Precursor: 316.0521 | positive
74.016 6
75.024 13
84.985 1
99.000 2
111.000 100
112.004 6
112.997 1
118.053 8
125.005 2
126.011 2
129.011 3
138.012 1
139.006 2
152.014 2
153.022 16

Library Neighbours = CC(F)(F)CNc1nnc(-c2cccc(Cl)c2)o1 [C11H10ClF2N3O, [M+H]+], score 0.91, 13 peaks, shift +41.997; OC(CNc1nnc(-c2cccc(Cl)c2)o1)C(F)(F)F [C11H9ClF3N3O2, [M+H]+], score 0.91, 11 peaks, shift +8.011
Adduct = [M+H]+
Neutral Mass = 315.0444
Formula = C12H14ClN3O3S
Precursor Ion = C12H15ClN3O3S+
Fragments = 153.022 C7H6ClN2+; 75.024 C6H3+; 74.016 C6H2+
Smiles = CCS(=O)(=O)NC(C)c1nc(-c2cccc(Cl)c2)no1
Instrument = Bruker timsTOF Pro 2
Collision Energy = 60 eV
Ccs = 168.3
